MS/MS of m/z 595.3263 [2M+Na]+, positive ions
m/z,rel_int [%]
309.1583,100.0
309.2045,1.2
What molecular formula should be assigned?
C17H22N2O2
Determine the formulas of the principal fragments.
309.1583 C17H22N2NaO2+
Hydrogen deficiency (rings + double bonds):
8
MS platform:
Bruker timsTOF Pro 2
CE:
20 eV
Collision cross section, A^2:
298.0
